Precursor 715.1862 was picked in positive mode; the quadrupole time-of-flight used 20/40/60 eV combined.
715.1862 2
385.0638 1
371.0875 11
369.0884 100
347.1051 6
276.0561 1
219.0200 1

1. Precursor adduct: [2M+Na]+
2. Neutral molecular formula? C17H18N2O4S
3. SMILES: CC(Oc1ccccc1)C(=O)N1CCc2ccc(S(N)(=O)=O)cc21
